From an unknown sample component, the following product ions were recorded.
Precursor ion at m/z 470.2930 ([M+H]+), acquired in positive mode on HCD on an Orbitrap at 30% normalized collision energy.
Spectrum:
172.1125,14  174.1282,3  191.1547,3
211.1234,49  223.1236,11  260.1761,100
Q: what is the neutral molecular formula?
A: C29H35N5O
Q: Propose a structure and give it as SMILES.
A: Cc1ccc(-n2cc(C3=CCN(CC(=O)NC4CCN(Cc5ccccc5)CC4)CC3)cn2)cc1
Q: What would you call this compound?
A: N-(1-BENZYLPIPERIDIN-4-YL)-2-{4-[1-(4-METHYLPHENYL)-1H-PYRAZOL-4-YL]-1,2,3,6-TETRAHYDROPYRIDIN-1-YL}ACETAMIDE
